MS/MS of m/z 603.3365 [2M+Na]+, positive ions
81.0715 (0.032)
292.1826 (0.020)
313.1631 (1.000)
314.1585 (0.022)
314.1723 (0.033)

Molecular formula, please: C15H22N4O2. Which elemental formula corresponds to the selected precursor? C30H44N8NaO4+. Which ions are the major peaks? 313.1631 C15H22N4NaO2+; 81.0715 C6H9+. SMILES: C1CN(c2ncccn2)CCC1CC1OCCC1C(N)=O. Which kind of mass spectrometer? Bruker timsTOF Pro 2. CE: stepped 20/40/60 eV. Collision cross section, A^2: 236.4.
